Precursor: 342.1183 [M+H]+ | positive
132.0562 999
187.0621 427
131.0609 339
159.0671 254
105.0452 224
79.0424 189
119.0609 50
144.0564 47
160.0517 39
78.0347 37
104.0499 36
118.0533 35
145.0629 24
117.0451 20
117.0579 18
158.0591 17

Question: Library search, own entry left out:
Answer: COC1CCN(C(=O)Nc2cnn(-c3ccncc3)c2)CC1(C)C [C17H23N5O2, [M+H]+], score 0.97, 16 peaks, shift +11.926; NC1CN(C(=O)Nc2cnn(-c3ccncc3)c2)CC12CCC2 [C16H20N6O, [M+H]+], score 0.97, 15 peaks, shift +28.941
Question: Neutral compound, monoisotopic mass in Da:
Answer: 341.1100
Question: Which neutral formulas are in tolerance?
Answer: C9H20FN7O2S2 (+1.8 ppm), C14H14F3N5O2 (+3.1 ppm), C13H16FN5O5 (-7.4 ppm), C7H19F4N7S2 (+9.0 ppm), C14H20FN5S2 (-9.9 ppm); 65 CHNOPSFCl formulas within 10 ppm
Question: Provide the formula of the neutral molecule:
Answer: C14H14F3N5O2
Question: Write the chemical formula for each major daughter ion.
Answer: 159.0671 C8H7N4+
Question: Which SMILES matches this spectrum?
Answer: COC1(C(F)(F)F)CN(C(=O)Nc2cnn(-c3ccncc3)c2)C1
Question: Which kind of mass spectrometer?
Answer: Bruker timsTOF Pro 2
Question: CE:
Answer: 60 eV
Question: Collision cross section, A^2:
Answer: 183.5
